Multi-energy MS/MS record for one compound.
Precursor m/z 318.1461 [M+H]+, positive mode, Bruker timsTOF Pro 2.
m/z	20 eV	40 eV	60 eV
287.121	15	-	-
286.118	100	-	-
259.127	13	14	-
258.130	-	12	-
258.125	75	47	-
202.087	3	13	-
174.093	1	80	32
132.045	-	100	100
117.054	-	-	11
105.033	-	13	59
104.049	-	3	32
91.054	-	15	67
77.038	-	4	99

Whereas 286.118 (C15H16N3O3+) is the most intense fragment under gentle conditions, 132.045 (C8H6NO+) prevails under harsh ones.
{"formula": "C16H19N3O4", "smiles": "n1nc(C2CN(C(=O)C(OC)c3ccccc3)CCO2)oc1C"}
